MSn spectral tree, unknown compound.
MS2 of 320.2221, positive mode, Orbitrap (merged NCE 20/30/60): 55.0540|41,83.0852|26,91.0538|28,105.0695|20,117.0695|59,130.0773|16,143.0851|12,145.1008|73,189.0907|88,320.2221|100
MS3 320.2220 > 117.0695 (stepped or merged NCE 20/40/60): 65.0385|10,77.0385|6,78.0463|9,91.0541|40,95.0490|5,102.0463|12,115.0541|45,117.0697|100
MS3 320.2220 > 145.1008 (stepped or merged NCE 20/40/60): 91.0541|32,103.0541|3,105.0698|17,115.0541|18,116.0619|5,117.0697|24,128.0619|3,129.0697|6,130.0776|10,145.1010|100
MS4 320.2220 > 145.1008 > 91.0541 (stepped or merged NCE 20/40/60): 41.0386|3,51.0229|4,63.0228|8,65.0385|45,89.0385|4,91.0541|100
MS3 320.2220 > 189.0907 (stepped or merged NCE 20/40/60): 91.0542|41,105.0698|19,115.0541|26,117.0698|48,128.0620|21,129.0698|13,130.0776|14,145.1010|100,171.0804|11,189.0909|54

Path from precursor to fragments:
C19H30NO3+ -(C10H21NO3)-> C9H9+
C19H30NO3+ -(C8H17NO3)-> C11H13+ -(C4H6)-> C7H7+
C19H30NO3+ -(C7H17NO)-> C12H13O2+
Q: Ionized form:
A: [M+H]+
Q: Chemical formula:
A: C19H29NO3
Q: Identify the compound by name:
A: 8-{[(1-methoxy-4-methylpentan-2-yl)amino]methyl}-5,6,7,8-tetrahydronaphthalene-2-carboxylic acid
Q: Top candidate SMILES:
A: COCC(CC(C)C)NCC1CCCc2ccc(C(=O)O)cc21
